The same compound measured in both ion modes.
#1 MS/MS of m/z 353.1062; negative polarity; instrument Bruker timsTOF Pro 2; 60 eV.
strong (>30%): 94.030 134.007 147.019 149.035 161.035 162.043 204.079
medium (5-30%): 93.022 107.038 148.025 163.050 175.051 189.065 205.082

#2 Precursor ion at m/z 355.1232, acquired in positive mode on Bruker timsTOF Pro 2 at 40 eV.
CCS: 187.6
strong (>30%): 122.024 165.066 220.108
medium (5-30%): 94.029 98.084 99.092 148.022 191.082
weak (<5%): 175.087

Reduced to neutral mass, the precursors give 354.1135 from 353.1062 as [M-H]-, 354.1159 from 355.1232 as [M+H]+.
Question: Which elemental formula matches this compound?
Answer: C18H18N4O2S
Question: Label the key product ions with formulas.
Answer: from the [M+H]+ precursor, 220.108 C11H14N3O2+, 191.082 C10H11N2O2+, 165.066 C8H9N2O2+, 148.022 C8H6NS+, 122.024 C6H4NO2+
Question: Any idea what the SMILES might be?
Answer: O=C(c1cncc(O)c1)N1CCN(Cc2nc3ccccc3s2)CC1
